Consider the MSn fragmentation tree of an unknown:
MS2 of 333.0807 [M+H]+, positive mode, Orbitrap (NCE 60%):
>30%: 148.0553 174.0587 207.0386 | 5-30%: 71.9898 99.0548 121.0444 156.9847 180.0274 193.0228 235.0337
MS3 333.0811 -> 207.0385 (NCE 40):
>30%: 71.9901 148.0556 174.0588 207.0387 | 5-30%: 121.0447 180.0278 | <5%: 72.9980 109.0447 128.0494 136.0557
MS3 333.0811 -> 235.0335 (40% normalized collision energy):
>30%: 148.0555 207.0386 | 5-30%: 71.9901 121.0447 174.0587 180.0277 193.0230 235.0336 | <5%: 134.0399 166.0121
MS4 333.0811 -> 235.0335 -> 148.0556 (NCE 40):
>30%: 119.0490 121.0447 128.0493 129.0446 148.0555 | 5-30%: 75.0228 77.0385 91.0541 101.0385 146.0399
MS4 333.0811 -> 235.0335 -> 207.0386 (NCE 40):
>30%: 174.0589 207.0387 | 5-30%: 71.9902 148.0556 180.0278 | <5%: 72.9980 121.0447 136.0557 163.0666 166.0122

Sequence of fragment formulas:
C15H14FN4O2S+ -(C5H6N2O2)-> C10H8FN2S+
C15H14FN4O2S+ -(C4H6N2O)-> C11H8FN2OS+ -(CO)-> C10H8FN2S+
Question: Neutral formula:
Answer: C15H13FN4O2S
Question: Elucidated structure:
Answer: Cc1cc(NC(=O)CSc2nccn2-c2ccc(F)cc2)no1
